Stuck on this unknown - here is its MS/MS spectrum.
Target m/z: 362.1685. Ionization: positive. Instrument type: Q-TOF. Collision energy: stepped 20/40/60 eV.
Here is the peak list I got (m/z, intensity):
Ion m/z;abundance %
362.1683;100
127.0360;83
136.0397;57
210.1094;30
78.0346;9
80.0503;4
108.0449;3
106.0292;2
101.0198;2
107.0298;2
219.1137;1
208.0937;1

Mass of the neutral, [M+H]+ basis: 362.1685 - 1.0073 = 361.1612 Da
Candidate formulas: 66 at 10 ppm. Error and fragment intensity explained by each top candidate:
C16H22F3N3O3 -0.3 ppm, 100%
C12H21F2N9S +1.0 ppm, 100%
C19H21F2N3O2 +2.9 ppm, 100%
The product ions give C19H21F2N3O2 and C16H22F3N3O3 the same support; formula: C19H21F2N3O2 (+2.9 ppm, RDBE 10).
Interpretation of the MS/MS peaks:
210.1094 C12H14F2N+, loss of C7H8N2O2
136.0397 C7H6NO2+, loss of C12H16F2N2
127.0360 C7H5F2+, loss of C12H17N3O2
These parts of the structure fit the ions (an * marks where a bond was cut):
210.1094 *C1CCN(Cc2ccc(F)c(F)c2)CC1
136.0397 *C(=O)c1cccnc1OC
127.0360 *Cc1ccc(F)c(F)c1
Match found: C19H21F2N3O2 / COc1ncccc1C(=O)NC1CCN(Cc2ccc(F)c(F)c2)CC1
